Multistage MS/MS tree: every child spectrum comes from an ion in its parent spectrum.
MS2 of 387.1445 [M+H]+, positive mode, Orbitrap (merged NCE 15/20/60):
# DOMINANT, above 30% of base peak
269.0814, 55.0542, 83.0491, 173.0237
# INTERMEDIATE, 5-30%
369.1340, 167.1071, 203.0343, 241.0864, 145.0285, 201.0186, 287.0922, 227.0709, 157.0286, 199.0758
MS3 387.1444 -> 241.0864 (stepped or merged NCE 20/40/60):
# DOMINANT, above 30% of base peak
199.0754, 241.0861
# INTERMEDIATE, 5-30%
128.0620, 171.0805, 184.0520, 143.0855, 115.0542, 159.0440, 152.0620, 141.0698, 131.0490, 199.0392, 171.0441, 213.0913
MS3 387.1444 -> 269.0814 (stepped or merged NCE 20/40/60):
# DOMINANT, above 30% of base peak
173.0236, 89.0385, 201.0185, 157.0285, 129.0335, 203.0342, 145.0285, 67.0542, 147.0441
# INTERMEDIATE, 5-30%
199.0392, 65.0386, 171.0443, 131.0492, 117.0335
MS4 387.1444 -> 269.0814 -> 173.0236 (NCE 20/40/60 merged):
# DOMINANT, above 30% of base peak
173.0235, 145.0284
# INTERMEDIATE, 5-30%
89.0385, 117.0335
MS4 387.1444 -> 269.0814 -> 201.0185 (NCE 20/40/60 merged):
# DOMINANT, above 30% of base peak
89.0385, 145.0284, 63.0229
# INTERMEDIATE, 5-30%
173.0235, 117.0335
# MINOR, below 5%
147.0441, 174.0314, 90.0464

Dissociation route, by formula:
C21H23O7+ -(C6H10O4)-> C15H13O3+
C21H23O7+ -(C5H10O3)-> C16H13O4+ -(C6H8O)-> C10H5O3+
C21H23O7+ -(C5H10O3)-> C16H13O4+ -(C5H8)-> C11H5O4+
1. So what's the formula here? C21H22O7
2. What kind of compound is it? Coumarins and derivatives / Furanocoumarins
3. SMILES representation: CC=C(C)C(=O)OC(C)(C)C(O)COc1c2occc2cc2ccc(=O)oc12
